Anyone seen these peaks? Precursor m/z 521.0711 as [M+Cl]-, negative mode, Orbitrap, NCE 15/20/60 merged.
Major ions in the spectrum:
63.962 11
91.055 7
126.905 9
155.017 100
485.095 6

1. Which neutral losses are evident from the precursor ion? ClH (hydrogen chloride) to 485.095
2. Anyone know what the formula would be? C24H23ClN2O5S
3. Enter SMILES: C1COc2ccc(NC(=O)CN(Cc3ccc(Cl)cc3)S(=O)(=O)c3ccc(C)cc3)cc2O1
